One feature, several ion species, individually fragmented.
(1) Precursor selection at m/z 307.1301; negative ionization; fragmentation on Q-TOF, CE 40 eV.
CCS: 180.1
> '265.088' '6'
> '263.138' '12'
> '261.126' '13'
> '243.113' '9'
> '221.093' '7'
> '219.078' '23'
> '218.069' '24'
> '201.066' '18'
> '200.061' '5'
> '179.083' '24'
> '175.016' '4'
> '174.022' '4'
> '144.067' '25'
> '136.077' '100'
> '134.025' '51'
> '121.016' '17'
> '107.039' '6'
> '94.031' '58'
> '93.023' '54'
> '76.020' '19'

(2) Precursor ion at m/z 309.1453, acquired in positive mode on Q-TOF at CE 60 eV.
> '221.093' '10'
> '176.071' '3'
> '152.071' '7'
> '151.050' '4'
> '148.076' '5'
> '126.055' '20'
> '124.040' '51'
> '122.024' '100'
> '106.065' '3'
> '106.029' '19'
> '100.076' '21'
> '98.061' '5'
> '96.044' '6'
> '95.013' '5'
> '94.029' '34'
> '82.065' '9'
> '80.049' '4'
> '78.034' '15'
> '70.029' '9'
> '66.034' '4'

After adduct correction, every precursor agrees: 308.1374 from 307.1301 as [M-H]-; 308.1380 from 309.1453 as [M+H]+.
1. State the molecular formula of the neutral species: C15H20N2O5
2. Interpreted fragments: from the [M-H]- precursor, 144.067 C6H10NO3-, 136.077 C8H10NO-, 134.025 C7H4NO2-, 94.031 C5H4NO-, 93.023 C5H3NO-
3. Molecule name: 3-hydroxy-1-[6-(propan-2-yloxy)pyridine-3-carbonyl]piperidine-3-carboxylic acid
4. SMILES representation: c1(OC(C)C)ccc(C(=O)N2CCCC(O)(C(=O)O)C2)cn1
